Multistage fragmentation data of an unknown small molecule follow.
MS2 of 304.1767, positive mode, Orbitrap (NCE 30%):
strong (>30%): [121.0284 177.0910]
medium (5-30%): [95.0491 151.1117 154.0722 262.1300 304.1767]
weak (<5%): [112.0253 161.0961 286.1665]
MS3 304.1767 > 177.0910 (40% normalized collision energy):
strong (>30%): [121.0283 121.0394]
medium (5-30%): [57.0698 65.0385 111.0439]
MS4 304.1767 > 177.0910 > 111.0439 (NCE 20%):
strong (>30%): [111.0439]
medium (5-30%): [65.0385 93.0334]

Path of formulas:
C15H22N5O2+ -(C4H9N5)-> C11H13O2+
1. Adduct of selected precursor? [M+H]+
2. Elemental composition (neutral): C15H21N5O2
3. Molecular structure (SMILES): CCCCOc1ccc(C(=O)Nc2nnn(CCC)n2)cc1
